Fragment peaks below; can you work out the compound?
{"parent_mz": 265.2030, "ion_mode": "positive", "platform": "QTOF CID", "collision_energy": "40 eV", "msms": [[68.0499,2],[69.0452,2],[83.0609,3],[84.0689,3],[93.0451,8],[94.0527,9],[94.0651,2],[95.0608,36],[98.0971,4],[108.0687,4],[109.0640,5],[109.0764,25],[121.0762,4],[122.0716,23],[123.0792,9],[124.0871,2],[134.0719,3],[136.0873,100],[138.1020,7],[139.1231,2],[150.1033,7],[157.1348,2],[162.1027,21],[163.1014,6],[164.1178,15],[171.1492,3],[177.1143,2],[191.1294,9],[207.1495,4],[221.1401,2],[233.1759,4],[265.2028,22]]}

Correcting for [M+H]+, the parent compound comes out at 265.2030 - 1.0073 = 264.1957 Da.
Against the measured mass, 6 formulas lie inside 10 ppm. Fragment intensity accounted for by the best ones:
C11H25FN4O2 -1.6 ppm, 8%
C14H24N4O +2.7 ppm, 98%
C7H21FN10 +8.5 ppm, 32%
m/z 233.1759 -> C13H21N4+ (from C14H24N4O); no match within C7H21FN10.
Since C14H24N4O explains more fragment intensity than any rival, it was chosen (+2.7 ppm, RDBE 5).
Top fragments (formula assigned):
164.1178 C9H14N3+, loss of C5H11NO
162.1027 C9H12N3+, loss of C5H13NO
136.0873 C7H10N3+, loss of C7H15NO
122.0716 C6H8N3+, loss of C8H17NO
95.0608 C5H7N2+, loss of C9H18N2O
ID: CCC(CN1CCN(c2ccnc(C)n2)CC1)OC  FORMULA: C14H24N4O
